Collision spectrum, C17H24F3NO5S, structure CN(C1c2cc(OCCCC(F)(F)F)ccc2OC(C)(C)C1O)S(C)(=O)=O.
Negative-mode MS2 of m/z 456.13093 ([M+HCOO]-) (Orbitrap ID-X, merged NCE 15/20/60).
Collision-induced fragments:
m/z 456.12943 abundance 17
m/z 78.98543 abundance 7
m/z 44.99774 abundance 100
